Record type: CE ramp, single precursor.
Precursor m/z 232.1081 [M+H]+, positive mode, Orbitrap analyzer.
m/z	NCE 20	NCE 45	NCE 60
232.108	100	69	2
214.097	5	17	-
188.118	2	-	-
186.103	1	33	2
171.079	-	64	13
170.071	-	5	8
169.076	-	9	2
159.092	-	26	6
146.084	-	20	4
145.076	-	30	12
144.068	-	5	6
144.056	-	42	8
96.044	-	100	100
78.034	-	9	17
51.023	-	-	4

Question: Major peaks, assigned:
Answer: 214.097 C12H12N3O+, 186.103 C11H12N3+, 171.079 C10H9N3+, 144.056 C8H6N3+, 78.034 C5H4N+
Question: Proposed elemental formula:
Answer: C12H13N3O2
Question: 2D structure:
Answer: CC(C)c1cc(C(=O)O)nn1-c1ccccn1
